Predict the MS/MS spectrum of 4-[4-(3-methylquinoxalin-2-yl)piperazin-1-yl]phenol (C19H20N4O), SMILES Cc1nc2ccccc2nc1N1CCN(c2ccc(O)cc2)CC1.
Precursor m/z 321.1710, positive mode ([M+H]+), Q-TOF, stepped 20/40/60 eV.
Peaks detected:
321.1717  73 C19H21N4O+, 212.1193  5 C13H14N3+, 186.1036  100 C11H12N3+, 162.0924  2 C10H12NO+, 159.0924  6 C10H11N2+, 143.0611  33 C9H7N2+, 136.0765  9 C8H10NO+, 134.0610  5 C8H8NO+, 120.0454  2 C7H6NO+, 116.0498  3 C8H6N+, 108.0460  3 C6H6NO+, 102.0342  11 C7H4N+, 94.0419  3, 91.0550  3
Ion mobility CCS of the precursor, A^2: 175.0
